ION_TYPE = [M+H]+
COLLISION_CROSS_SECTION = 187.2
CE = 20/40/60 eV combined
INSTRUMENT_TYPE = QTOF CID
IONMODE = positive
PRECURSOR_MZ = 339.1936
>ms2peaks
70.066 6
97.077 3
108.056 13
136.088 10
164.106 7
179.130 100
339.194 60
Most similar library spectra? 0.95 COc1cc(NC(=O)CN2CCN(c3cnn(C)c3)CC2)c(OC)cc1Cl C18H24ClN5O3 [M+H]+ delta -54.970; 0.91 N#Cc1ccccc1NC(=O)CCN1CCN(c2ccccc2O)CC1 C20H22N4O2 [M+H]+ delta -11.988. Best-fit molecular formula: C18H22N6O. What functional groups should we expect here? tertiary amine, benzene ring, piperazine, pyrazole, pyrimidine. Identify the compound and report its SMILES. c1cccc2c(=O)n(C)c(CN3CCN(c4cnn(C)c4)CC3)nc12. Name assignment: 3-methyl-2-{[4-(1-methyl-1H-pyrazol-4-yl)piperazin-1-yl]methyl}-3,4-dihydroquinazolin-4-one.
